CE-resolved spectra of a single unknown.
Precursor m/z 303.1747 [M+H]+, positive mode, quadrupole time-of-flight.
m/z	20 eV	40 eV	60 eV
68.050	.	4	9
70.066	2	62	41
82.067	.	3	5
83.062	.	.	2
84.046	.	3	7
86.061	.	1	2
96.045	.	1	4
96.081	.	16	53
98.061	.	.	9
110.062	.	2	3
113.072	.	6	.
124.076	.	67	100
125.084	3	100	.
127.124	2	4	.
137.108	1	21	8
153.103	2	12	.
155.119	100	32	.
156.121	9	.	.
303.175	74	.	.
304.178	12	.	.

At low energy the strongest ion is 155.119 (C8H15N2O+), but at high energy 124.076 (C7H10NO+) outgrows it.
Formula: C14H26N2O3S
Smiles: C=CCN1CCC(N(C)S(=O)(=O)CCC(C)(C)C)C1=O
